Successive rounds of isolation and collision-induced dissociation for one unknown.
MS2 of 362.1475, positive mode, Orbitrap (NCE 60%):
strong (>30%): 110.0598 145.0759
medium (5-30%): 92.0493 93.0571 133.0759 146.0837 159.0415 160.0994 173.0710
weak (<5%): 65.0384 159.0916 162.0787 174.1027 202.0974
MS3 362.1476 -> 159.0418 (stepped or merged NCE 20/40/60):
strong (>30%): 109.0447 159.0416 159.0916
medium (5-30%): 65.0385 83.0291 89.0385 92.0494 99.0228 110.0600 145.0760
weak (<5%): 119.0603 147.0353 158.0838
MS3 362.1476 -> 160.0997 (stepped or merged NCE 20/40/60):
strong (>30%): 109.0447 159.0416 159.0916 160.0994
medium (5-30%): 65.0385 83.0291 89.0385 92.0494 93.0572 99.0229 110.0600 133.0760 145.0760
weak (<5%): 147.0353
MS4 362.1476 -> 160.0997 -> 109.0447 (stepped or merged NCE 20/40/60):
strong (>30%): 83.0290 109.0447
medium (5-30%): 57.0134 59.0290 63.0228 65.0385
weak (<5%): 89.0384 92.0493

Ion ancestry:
C19H19F3N3O+ -(C11H13N3O)-> C8H6F3+
adduct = [M+H]+
formula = C19H18F3N3O
smiles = Cc1ccn2c(C(=O)N(C)Cc3cccc(C(F)(F)F)c3)c(C)nc2c1
